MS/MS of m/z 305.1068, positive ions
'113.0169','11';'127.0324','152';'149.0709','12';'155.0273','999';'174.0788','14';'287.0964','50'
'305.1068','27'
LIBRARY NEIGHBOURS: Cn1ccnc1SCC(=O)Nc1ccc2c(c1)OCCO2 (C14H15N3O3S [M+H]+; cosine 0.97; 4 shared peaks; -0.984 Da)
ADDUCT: [M+H]+
NEUTRAL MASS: 304.0994
CANDIDATE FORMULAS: C14H16N4O2S (+0.4 ppm), C15H22Cl2O2 (-0.5 ppm), C9H19F2N2O5P (-1.5 ppm), C22H12N2 (-1.7 ppm), C13H18ClFN2O3 (+1.7 ppm); 26 CHNOPSFCl formulas within 5 ppm
FORMULA: C14H16N4O2S
SMILES: Cn1ccnc1SCC(=O)Nc1ccc(NC(C)=O)cc1
INSTRUMENT: Orbitrap ID-X
COLLISION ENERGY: NCE 30%
